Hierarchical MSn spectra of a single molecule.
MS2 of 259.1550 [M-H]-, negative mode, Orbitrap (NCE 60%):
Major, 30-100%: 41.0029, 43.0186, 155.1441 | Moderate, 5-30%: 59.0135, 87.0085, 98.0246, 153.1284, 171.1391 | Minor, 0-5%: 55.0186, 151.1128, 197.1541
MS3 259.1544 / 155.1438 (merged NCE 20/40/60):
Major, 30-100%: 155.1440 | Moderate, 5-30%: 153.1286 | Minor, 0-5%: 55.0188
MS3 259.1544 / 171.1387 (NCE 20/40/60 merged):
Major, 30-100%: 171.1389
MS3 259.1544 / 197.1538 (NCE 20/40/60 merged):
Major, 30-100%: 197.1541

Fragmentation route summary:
C13H23O5-, minus C3H4O4 gives C10H19O-
C13H23O5-, minus C3H4O3 gives C10H19O2-
C13H23O5-, minus CH2O3 gives C12H21O2-
What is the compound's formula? C13H24O5. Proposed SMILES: CCCCCCCCC(C(=O)O)C(O)CC(=O)O. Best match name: 3-hydroxy-2-octylpentanedioic acid.
